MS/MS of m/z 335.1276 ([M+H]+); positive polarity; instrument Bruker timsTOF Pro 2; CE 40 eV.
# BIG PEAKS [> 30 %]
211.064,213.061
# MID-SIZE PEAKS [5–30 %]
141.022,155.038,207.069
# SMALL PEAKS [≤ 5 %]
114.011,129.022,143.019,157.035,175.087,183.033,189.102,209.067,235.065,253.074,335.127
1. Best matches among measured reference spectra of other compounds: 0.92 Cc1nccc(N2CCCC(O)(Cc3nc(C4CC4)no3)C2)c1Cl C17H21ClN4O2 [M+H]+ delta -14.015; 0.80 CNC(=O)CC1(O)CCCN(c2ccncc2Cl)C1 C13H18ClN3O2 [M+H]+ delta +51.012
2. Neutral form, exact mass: 334.1197
3. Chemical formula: C16H19ClN4O2
4. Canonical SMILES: o1nc(C2CC2)nc1CC1(O)CCCN(c2ccncc2Cl)C1
5. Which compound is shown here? 1-(3-chloropyridin-4-yl)-3-[(3-cyclopropyl-1,2,4-oxadiazol-5-yl)methyl]piperidin-3-ol
